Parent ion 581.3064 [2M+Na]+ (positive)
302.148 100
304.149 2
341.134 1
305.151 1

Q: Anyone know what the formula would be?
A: C14H21N3O3
Q: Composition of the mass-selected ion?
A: C28H42N6NaO6+
Q: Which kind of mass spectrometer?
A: Bruker timsTOF Pro 2
Q: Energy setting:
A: 40 eV
Q: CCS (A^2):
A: 237.3
